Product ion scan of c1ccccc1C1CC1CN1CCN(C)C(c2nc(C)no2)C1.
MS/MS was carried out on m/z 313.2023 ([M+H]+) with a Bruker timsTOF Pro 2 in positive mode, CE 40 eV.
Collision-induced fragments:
91.0545 87 C7H7+
99.0921 9 C5H11N2+
115.0546 8 C9H7+
116.0625 24 C9H8+
129.0706 22 C10H9+
131.0860 100 C10H11+
